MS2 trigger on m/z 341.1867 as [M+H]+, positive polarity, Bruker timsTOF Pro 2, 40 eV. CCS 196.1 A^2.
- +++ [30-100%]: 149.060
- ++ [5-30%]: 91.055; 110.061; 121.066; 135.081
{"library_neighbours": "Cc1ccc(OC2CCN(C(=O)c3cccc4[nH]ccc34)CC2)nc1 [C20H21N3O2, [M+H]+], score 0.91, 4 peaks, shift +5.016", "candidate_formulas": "C20H24N2O3 (+2.1 ppm), C14H26F2N2O5 (-4.6 ppm), C10H22F6N6 (-4.7 ppm), C20H27ClF2 (+7.3 ppm); 41 CHNOPSFCl formulas within 10 ppm", "formula": "C20H24N2O3", "precursor_ion": "C20H25N2O3+", "fragments": "149.060 C9H9O2+; 135.081 C9H11O+; 121.066 C8H9O+; 110.061 C6H8NO+; 91.055 C7H7+", "smiles": "COc1cc(C(=O)N2CCC(Oc3ccncc3C)CC2)ccc1C"}
